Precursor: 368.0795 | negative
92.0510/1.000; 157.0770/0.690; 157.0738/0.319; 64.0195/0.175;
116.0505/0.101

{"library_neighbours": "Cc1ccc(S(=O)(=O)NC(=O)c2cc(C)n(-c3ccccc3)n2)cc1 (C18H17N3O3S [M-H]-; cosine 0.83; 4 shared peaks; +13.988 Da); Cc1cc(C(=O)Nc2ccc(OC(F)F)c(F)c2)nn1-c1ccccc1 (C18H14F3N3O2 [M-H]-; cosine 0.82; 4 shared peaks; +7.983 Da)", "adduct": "[M-H]-", "neutral_mass": "369.0880", "candidate_formulas": "C19H16ClN3O3 (-3.4 ppm), C10H23ClF2N3O3PS (+3.6 ppm), C10H21ClFNO10 (+8.1 ppm); 124 CHNOPSFCl formulas within 10 ppm", "formula": "C19H16ClN3O3", "fragments": "157.0770 C10H9N2-; 92.0510 C6H6N-; 64.0195 C4H2N-", "smiles": "c1(-n2nc(C(=O)Nc3ccc(C(=O)OC)c(Cl)c3)cc2C)ccccc1", "name": "methyl 2-chloro-4-(5-methyl-1-phenyl-1H-pyrazole-3-amido)benzoate", "instrument": "Bruker timsTOF Pro 2", "collision_energy": "40 eV", "ccs": "199.1"}
